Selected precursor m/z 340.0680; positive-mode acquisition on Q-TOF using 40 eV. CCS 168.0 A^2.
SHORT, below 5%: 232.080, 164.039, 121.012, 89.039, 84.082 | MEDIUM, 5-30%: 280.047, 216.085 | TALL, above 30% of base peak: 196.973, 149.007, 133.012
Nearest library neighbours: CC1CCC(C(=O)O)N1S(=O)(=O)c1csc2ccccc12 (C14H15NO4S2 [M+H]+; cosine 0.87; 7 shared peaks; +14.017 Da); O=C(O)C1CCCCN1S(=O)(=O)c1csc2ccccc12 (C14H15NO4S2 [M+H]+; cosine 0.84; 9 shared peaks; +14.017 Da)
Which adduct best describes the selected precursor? [M+H]+
Molecule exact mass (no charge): 339.0599
Formulas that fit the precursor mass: C14H15FN3O2PS (+0.2 ppm), C7H19ClFN5O3S2 (+1.6 ppm), C15H17NO4S2 (+2.4 ppm), C13H20ClFNO2PS (-5.2 ppm); 97 CHNOPSFCl formulas within 10 ppm
Provide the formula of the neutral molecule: C15H17NO4S2
Please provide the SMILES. O=C(O)CC1CCCCN1S(=O)(=O)c1csc2ccccc12
